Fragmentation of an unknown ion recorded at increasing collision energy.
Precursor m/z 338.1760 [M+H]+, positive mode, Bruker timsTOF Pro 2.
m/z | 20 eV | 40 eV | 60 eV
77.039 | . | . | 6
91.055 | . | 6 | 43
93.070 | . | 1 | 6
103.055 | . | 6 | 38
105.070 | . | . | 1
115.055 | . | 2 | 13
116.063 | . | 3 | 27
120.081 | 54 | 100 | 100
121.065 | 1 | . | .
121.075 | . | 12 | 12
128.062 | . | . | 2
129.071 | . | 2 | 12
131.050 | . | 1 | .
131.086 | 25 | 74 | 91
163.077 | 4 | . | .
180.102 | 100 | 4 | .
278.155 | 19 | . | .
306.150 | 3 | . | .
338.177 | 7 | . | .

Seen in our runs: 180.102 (C10H14NO2+) tops the low-energy scan, 120.081 (C8H10N+) tops the high-energy scan.
{"fragments": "278.155 C19H20NO+, 180.102 C10H14NO2+, 131.086 C10H11+, 129.071 C10H9+, 120.081 C8H10N+, 116.063 C9H8+, 115.055 C9H7+, 103.055 C8H7+", "formula": "C21H23NO3", "smiles": "c1ccc(CC(NC(=O)Cc2ccc3c(c2)CCC3)C(=O)OC)cc1"}
